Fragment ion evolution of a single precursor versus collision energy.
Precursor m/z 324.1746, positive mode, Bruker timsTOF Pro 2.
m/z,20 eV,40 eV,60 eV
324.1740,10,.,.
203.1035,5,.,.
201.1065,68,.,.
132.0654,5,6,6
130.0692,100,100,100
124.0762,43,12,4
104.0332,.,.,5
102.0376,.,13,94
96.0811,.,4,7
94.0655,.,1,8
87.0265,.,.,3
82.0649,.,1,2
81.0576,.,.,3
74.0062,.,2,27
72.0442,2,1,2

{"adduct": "[M+H]+", "formula": "C16H25N3O2S", "smiles": "CC(C(=O)N1CCOCC1c1cccn1C)N1CCSCC1"}
